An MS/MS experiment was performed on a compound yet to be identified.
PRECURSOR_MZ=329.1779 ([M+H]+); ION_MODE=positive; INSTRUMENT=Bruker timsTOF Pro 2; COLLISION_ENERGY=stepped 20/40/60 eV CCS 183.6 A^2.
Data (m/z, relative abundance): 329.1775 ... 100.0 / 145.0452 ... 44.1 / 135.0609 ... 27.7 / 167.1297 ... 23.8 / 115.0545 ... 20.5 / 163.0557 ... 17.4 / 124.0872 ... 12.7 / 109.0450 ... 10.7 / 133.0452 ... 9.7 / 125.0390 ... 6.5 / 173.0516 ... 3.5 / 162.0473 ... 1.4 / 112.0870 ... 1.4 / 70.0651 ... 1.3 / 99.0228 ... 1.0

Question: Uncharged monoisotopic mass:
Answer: 328.1699
Question: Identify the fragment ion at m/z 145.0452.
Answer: C10H6F+
Question: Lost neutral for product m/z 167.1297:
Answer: C10H7FO
Question: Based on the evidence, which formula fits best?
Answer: C18H21FN4O
Question: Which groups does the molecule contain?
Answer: amide; benzene ring; aryl fluoride
Question: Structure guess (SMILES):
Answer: CC(C)c1nnc2n1CCN(C(=O)C1CC1c1ccc(F)cc1)C2
